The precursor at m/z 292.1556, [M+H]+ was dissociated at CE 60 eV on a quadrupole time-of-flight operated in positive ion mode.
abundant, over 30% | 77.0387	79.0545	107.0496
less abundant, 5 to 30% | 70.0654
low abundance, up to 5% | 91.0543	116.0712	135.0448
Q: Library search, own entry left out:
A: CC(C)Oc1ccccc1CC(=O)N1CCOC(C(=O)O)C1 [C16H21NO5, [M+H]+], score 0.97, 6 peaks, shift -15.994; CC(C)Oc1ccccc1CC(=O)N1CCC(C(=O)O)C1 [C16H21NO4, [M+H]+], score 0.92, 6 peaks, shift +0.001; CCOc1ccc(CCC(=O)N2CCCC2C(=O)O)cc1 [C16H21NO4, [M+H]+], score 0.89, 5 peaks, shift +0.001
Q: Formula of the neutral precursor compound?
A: C16H21NO4
Q: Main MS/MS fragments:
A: 135.0448 C8H7O2+, 107.0496 C7H7O+, 79.0545 C6H7+, 77.0387 C6H5+, 70.0654 C4H8N+
Q: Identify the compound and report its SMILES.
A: CC(C)Oc1ccccc1CC(=O)N1CCCC1C(=O)O
